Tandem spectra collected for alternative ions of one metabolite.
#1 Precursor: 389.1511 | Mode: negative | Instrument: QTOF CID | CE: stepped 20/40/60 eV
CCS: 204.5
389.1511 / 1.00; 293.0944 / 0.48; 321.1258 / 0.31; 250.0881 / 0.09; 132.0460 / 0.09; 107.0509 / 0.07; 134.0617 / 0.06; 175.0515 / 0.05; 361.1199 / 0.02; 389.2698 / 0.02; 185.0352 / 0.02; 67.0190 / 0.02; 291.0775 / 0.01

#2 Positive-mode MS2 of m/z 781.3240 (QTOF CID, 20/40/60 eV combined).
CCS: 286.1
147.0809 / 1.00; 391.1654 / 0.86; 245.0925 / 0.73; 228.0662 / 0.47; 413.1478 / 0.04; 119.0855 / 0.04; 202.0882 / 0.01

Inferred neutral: 390.1584 from 389.1511 as [M-H]-; 390.1584 from 781.3240 as [2M+H]+
Question: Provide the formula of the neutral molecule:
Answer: C23H22N2O4
Question: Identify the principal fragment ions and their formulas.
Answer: from the [2M+H]+ precursor, 391.1654 C23H23N2O4+; 245.0925 C13H13N2O3+; 228.0662 C13H10NO3+; 147.0809 C10H11O+; 119.0855 C9H11+
Question: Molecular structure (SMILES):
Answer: Cc1ccc(C(=O)NC2CCOc3c(C)cccc32)cc1NC(=O)c1ccco1
Question: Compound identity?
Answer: N-(2-methyl-5-{[(4S)-8-methyl-3,4-dihydro-2H-1-benzopyran-4-yl]carbamoyl}phenyl)furan-2-carboxamide
